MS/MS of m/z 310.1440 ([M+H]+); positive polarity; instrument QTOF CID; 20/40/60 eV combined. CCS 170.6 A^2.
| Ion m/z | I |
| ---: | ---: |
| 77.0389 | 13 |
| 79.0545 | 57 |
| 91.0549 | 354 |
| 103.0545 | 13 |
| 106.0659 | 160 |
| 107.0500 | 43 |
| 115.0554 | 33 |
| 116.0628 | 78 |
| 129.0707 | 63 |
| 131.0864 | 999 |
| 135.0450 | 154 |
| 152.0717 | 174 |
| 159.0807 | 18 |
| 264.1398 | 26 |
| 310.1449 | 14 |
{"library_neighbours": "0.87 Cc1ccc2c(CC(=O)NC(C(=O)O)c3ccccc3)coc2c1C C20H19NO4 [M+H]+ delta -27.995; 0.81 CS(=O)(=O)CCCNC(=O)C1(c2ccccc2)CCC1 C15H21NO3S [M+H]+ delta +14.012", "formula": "C19H19NO3", "precursor_ion": "C19H20NO3+", "fragments": "152.0717 C8H10NO2+; 131.0864 C10H11+; 91.0549 C7H7+", "diagnostic_ions": "91.0549 = benzyl/tropylium", "smiles": "O=C(NC(C(=O)O)c1ccccc1)C1CCc2ccccc2C1"}
